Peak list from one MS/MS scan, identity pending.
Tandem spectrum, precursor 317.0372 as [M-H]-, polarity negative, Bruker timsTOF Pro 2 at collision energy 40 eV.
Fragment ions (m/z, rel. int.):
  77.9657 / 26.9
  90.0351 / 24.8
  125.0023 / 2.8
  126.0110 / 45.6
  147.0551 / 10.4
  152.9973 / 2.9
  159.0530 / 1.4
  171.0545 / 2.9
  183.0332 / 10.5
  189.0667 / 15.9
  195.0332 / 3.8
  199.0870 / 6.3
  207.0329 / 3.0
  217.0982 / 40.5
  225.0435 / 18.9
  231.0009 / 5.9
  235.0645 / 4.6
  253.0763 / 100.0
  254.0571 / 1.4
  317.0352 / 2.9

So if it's [M-H]-, the molecule itself is 317.0372 + 1.0073 = 318.0445 Da.
Accurate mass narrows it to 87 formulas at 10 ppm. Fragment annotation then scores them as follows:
C12H15ClN2O4S +1.2 ppm, 100%
C11H15N2O5PS +1.7 ppm, 88%
C9H16ClFN2O5S -2.4 ppm, 89%
C10H14N4O4S2 -3.7 ppm, 87%
Best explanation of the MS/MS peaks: C12H15ClN2O4S (+1.2 ppm, RDBE 6).
Identify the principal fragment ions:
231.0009 C8H8ClN2O2S-, loss of C4H6O2
126.0110 C6H5ClN-, loss of C6H9NO4S
90.0351 C6H4N-, loss of C6H10ClNO4S
77.9657 NO2S-, loss of C12H14ClNO2
Putative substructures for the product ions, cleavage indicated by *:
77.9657 *S(N)(=O)=O
The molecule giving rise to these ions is CC1(O)CCN(C(=O)c2ccc(S(N)(=O)=O)c(Cl)c2)C1 (C12H15ClN2O4S).
